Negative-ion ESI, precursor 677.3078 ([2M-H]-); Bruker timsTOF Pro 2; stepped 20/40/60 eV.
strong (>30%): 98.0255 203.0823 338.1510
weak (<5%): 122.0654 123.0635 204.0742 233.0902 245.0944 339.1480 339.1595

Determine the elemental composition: C19H21N3O3
Annotate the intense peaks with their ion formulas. 338.1510 C19H20N3O3-; 203.0823 C11H11N2O2-; 98.0255 C4H4NO2-
What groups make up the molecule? amide, lactam, benzene ring, pyridine
Proposed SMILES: Cc1cc(C)[nH]c(=O)c1CNC(=O)C1CC(=O)N(c2ccccc2)C1
Give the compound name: N-[(4,6-dimethyl-2-oxo-1,2-dihydropyridin-3-yl)methyl]-5-oxo-1-phenylpyrrolidine-3-carboxamide
